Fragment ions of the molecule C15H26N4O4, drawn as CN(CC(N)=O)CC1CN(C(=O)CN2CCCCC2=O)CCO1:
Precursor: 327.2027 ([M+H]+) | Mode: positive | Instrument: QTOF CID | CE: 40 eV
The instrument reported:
# LARGE (over 30%)
112.0763 [C6H10NO+], 84.0812 [C5H10N+]
# MEDIUM (5 to 30%)
140.0712 [C7H10NO2+], 188.1403 [C8H18N3O2+]
